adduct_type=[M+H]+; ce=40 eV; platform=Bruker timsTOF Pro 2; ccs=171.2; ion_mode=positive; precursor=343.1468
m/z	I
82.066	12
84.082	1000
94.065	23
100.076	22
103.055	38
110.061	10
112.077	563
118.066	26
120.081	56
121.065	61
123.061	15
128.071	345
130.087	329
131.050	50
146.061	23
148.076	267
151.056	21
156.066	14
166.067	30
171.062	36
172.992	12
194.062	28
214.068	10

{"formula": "C16H20F2N2O4", "groups": "carboxylic acid; urea; benzene ring; piperidine", "smiles": "O=C(O)C1CCCN(C(=O)NCCc2ccccc2OC(F)F)C1"}
